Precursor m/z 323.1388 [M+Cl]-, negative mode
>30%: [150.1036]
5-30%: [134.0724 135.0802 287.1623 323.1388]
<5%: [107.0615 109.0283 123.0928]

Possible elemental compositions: C14H28N2S2 (0.0 ppm), C14H20N6O (-1.6 ppm), C16H23F3O (-2.4 ppm), C9H20F4N6 (+2.9 ppm), C13H24N2O5 (+3.0 ppm); 6 CHNOPSFCl formulas within 5 ppm. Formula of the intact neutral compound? C14H20N6O. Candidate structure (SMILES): N(C(=O)NCc1cnn(C)c1)c1cnc(C(C)(C)C)nc1. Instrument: Orbitrap ID-X, MSn scans merged into one pseudo-MS2. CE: stepped or merged NCE 15/20/40/60.
